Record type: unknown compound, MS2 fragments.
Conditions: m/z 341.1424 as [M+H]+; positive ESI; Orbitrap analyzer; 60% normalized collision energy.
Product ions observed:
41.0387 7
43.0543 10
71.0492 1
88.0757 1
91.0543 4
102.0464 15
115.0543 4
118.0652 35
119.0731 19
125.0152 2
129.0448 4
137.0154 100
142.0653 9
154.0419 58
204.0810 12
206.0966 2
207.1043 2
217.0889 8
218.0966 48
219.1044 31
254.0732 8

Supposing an [M+H]+ ion, M works out to 341.1424 - 1.0073 = 340.1351 Da.
With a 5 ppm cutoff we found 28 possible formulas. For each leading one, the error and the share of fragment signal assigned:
C16H22FN2O3P -0.2 ppm, 81%
C17H22ClFN2O2 -0.8 ppm, 71%
C20H21ClN2O +2.6 ppm, 100%
C19H21N2O2P +3.1 ppm, 100%
C9H19F2N8O2P +4.3 ppm, 98%
Explained-intensity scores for C20H21ClN2O and C19H21N2O2P are indistinguishable; the molecular formula is C20H21ClN2O (+2.6 ppm, RDBE 11).
Subformula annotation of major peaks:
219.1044 C16H13N+, loss of C4H9ClNO
218.0966 C16H12N+, loss of C4H10ClNO
154.0419 C8H9ClN+, loss of C12H13NO
137.0154 C8H6Cl+, loss of C12H16N2O
119.0731 C8H9N+, loss of C12H13ClNO
118.0652 C8H8N+, loss of C12H14ClNO
102.0464 C8H6+, loss of C12H16ClN2O
Q: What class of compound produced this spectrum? Indoles
Output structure CC(C)C(=O)NCC(c1ccccc1Cl)c1c[nH]c2ccccc12, formula C20H21ClN2O.
